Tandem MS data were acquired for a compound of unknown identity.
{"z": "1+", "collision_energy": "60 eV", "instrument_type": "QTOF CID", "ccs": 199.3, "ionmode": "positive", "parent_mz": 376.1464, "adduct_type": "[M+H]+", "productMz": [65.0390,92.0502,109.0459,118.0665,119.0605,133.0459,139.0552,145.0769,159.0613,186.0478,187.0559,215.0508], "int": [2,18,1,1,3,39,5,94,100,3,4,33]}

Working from [M+H]+: M = 376.1464 - 1.0073 = 375.1391 Da.
Taking C22H18FN3O2 from the 100 candidates at 10 ppm (+2.2 ppm error, RDBE 15).
Diagnostic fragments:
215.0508 C13H8FO2+, loss of C9H11N3
187.0559 C12H8FO+, loss of C10H11N3O
159.0613 C11H8F+, loss of C11H11N3O2
Candidate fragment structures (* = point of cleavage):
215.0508 *C(=O)c1ccc(Oc2ccc(F)cc2)cc1
187.0559 *c1ccc(Oc2ccc(F)cc2)cc1
It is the C22H18FN3O2 compound drawn as C(=O)(NCCc1nc2ccccc2[nH]1)c1ccc(Oc2ccc(F)cc2)cc1.
